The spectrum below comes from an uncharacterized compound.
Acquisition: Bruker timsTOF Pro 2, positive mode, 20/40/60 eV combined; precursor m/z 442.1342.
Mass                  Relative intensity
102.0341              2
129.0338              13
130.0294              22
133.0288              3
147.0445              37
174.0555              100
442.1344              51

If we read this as [M+H]+, the neutral should be 442.1342 - 1.0073 = 441.1269 Da.
245 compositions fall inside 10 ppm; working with C24H19N5O2S (+2.2 ppm; RDBE 18).
Here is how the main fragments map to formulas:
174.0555 C10H8NO2+, loss of C14H12N4S
130.0294 C8H4NO+, loss of C16H16N4OS
129.0338 C9H5O+, loss of C15H15N5OS
Assigned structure Cc1ccccc1-n1c(SCCN2C(=O)c3ccccc3C2=O)nnc1-c1cccnc1; molecular formula C24H19N5O2S.
